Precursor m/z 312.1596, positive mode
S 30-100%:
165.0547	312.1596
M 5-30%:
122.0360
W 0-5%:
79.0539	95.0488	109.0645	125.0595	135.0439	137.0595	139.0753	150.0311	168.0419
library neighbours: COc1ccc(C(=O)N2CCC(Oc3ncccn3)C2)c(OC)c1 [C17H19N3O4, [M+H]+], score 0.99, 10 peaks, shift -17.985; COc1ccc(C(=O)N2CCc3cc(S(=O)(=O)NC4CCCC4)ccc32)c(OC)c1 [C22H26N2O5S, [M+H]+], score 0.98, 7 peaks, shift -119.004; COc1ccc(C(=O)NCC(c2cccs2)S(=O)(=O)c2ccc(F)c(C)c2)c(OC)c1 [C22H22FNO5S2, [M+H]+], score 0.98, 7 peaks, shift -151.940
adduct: [M+H]+
neutral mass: 311.1521
formula: C19H21NO3
fragments: 165.0547 C9H9O3+, 122.0360 C7H6O2+, 109.0645 C7H9O+
smiles: COc1ccc(C(=O)Nc2cccc3c2CCCC3)c(OC)c1
instrument: Orbitrap ID-X
collision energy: NCE 15/20/45/60 merged
